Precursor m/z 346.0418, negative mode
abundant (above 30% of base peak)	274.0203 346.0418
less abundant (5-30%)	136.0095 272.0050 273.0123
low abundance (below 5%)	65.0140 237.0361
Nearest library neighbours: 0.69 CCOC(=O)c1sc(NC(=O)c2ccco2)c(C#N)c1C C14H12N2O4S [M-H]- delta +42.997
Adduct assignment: [M-H]-
Molecular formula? C16H14ClN3O2S
Functional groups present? ester; aniline nitrogen; benzene ring; thiophene; pyrimidine; aryl chloride
Propose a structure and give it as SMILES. CCOC(=O)c1sc2ncnc(Nc3ccc(Cl)cc3)c2c1C
Which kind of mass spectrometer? Orbitrap ID-X
Collision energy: merged NCE 20/45/60
